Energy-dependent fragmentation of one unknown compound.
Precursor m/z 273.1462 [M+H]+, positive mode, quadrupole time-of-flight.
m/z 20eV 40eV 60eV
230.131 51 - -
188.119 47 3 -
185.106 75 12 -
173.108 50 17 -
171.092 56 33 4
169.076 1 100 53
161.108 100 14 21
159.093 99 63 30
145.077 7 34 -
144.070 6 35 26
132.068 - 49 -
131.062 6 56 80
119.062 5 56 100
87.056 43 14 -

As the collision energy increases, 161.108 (C10H13N2+) gives way to 119.062 (C7H7N2+) as the dominant ion.
Question: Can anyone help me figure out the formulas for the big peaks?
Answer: 185.106 C12H13N2+; 173.108 C11H13N2+; 171.092 C11H11N2+; 169.076 C11H9N2+; 161.108 C10H13N2+; 159.093 C10H11N2+; 145.077 C9H9N2+; 144.070 C9H8N2+
Question: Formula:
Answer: C13H16N6O
Question: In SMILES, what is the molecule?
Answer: O=C(Cn1cnnn1)Nc1ccccc1N1CCCC1
